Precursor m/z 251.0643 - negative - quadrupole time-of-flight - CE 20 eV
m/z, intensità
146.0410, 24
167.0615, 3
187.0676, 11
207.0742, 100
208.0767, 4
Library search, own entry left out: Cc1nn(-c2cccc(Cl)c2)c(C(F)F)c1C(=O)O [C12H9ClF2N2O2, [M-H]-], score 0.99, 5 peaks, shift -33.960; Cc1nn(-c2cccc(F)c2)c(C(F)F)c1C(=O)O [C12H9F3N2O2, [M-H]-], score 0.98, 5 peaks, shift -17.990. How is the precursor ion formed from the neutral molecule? [M-H]-. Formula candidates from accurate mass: C13H14FO2P (+0.1 ppm), C12H10F2N2O2 (+2.2 ppm), C15H12N2S (-2.2 ppm), C15H9FN2O (+6.7 ppm), C6H12F4N2O4 (-6.9 ppm); 20 CHNOPSFCl formulas within 10 ppm. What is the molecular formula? C12H10F2N2O2. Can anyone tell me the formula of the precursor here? C12H9F2N2O2-. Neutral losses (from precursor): CO2 (carbon dioxide) to 207.0742. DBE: 8. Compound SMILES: O=C(O)c1c(C)nn(-c2ccccc2)c1C(F)F.
